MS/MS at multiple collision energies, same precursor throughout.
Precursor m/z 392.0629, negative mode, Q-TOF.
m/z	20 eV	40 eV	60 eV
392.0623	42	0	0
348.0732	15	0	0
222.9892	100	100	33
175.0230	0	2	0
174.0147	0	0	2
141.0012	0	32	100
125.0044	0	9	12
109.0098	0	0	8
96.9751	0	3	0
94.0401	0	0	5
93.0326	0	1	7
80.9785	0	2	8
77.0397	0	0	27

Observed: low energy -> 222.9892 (C10H7O2S2-) base peak; high energy -> 141.0012 (C6H5O2S-) base peak.
Which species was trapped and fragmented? [M-H]-. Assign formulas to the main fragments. 348.0732 C17H18NO3S2-, 222.9892 C10H7O2S2-, 141.0012 C6H5O2S-, 77.0397 C6H5-. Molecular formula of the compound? C18H19NO5S2. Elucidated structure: O=S(=O)(c1ccccc1)c1ccc(C(=O)N2CCCC(C(=O)O)C2C)s1.
